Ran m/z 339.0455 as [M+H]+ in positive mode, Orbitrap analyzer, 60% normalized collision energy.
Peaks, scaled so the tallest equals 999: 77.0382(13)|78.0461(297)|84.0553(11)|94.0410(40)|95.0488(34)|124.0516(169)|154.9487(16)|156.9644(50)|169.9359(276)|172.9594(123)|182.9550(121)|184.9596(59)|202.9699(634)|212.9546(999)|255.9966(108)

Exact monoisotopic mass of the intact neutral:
338.0378
Precursor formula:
C13H16BrN4O2+
Note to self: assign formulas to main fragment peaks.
212.9546 C8H6BrO2+; 172.9594 C6H6BrO+; 78.0461 C6H6+
Formula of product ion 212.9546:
C8H6BrO2+
Name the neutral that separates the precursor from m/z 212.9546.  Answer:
C5H10N4
Which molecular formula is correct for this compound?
C13H15BrN4O2
Rings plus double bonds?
8
What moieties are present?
amide, methoxy, benzene ring, aryl bromide
Structure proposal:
COc1cc(Br)cc(C(=O)NCCn2cnnc2C)c1
